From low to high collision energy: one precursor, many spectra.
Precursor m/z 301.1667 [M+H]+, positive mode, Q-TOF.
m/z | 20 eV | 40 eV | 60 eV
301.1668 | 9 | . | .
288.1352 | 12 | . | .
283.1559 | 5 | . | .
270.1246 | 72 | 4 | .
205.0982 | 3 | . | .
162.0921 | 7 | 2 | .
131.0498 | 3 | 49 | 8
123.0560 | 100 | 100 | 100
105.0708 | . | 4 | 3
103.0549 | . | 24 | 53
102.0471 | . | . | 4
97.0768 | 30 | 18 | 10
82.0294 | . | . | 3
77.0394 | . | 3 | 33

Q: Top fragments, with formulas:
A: 270.1246 C15H16N3O2+, 131.0498 C9H7O+, 123.0560 C6H7N2O+, 103.0549 C8H7+, 97.0768 C5H9N2+, 77.0394 C6H5+
Q: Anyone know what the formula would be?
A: C16H20N4O2
Q: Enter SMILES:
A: CNC(=O)c1cccc(CCNC(=O)c2cn(C)nc2C)c1
